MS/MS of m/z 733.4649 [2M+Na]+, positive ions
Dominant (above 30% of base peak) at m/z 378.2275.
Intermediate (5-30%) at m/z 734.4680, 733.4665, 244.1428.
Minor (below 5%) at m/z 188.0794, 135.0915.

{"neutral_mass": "355.2372", "formula": "C20H29N5O", "smiles": "CN(C(=O)c1cc(C2CC2)n(C(C)(C)C)n1)C1CCCc2c1cnn2C", "name": "1-tert-butyl-5-cyclopropyl-N-methyl-N-(1-methyl-4,5,6,7-tetrahydro-1H-indazol-4-yl)-1H-pyrazole-3-carboxamide", "instrument": "Bruker timsTOF Pro 2", "collision_energy": "stepped 20/40/60 eV", "ccs": "286.3"}
